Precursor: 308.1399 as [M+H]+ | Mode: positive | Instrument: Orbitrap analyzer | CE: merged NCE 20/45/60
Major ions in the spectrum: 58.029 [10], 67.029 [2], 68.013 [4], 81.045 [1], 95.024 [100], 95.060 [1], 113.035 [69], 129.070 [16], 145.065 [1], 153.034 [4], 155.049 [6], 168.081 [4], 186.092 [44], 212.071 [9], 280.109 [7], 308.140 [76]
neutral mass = 307.1321
neutral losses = C2H4 (ethylene) to 280.109
formula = C18H17N3O2
rdbe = 12
class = Naphthalenes / Naphthalenecarboxylic acids and derivatives
smiles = CNC(=O)c1ccc2cc(C3(O)CCn4cncc43)ccc2c1
name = Orteronel
